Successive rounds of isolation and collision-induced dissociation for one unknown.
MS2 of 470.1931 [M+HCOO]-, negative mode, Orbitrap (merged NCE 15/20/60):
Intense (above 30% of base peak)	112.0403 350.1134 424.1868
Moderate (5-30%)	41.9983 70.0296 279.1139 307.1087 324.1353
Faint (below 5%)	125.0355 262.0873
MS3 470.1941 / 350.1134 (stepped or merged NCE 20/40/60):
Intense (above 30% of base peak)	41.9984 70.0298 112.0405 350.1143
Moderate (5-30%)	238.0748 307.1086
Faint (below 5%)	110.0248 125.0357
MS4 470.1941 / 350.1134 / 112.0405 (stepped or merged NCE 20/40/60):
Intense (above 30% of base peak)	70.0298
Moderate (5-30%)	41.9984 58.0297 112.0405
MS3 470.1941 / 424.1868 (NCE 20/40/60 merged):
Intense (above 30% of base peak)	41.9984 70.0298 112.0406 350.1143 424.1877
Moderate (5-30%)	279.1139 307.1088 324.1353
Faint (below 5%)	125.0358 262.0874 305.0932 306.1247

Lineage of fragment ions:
C24H28N3O7-, minus C5H12O3 gives C19H16N3O4-, minus C14H10N2O2 gives C5H6NO2-
C24H28N3O7-, minus CH2O2 gives C23H26N3O5-
Molecular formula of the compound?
C23H27N3O5
Name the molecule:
tert-Butyl (5-(2-(2,6-dioxopiperidin-3-yl)-1-oxoisoindolin-4-yl)pent-4-yn-1-yl)carbamate
Identify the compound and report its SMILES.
CC(C)(C)OC(=O)NCCCC#Cc1cccc2c1CN(C1CCC(=O)NC1=O)C2=O
